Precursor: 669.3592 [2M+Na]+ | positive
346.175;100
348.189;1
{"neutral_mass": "323.1845", "formula": "C16H25N3O4", "instrument": "Bruker timsTOF Pro 2", "collision_energy": "40 eV", "ccs": "258.8"}
